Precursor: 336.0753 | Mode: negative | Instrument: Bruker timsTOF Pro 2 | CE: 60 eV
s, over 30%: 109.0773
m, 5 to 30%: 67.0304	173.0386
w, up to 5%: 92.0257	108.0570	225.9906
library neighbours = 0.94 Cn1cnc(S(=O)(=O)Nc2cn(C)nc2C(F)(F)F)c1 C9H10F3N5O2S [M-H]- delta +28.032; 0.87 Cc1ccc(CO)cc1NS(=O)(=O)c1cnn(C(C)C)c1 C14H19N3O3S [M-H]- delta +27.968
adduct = [M-H]-
formula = C11H14F3N5O2S
rdbe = 6
smiles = CC(C)n1cc(S(=O)(=O)Nc2cn(C)nc2C(F)(F)F)cn1
